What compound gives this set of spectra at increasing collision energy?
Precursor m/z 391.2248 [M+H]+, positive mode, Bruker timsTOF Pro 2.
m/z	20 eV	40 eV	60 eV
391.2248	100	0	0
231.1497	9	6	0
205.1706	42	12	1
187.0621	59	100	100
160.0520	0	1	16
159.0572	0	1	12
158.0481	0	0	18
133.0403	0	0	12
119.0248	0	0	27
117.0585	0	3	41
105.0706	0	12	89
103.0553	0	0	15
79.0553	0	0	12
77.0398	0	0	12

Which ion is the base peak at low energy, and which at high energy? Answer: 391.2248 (C22H27N6O+) and 187.0621 (C9H7N4O+), respectively.
For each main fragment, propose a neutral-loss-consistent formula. 205.1706 C13H21N2+, 187.0621 C9H7N4O+, 160.0520 C8H6N3O+, 159.0572 C9H7N2O+, 133.0403 C7H5N2O+, 119.0248 C6H3N2O+, 117.0585 C8H7N+, 105.0706 C8H9+. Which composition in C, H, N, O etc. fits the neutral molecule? C22H26N6O. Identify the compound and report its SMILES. O=C(NCC1CCN(CCc2ccccc2)C1)Nc1ccc(-n2cccn2)nc1.
